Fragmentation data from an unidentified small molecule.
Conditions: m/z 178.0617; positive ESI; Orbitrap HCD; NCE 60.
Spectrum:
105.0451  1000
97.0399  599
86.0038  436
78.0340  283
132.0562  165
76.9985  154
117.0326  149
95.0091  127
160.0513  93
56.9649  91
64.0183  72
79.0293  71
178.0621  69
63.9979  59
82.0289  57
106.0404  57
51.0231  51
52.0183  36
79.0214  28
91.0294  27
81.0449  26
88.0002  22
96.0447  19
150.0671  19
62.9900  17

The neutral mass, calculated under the [M+H]+ assumption, is 178.0617 - 1.0073 = 177.0544 Da.
Even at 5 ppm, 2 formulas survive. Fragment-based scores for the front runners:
C5H8FN3O3 -3.1 ppm, 38%
C8H7N3O2 +3.4 ppm, 74%
C8H7N3O2 accounts for the largest share of fragment intensity and is selected (+3.4 ppm, RDBE 7).
Key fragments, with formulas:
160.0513 C8H6N3O+, loss of water (H2O)
132.0562 C7H6N3+, loss of formic acid (or H2O + CO) (CH2O2)
Fragmentation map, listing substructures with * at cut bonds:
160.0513 *C(=O)c1c(C)nn2cccnc12
132.0562 *c1c(C)nn2cccnc12
Compound: Cc1nn2cccnc2c1C(=O)O; Formula: C8H7N3O2
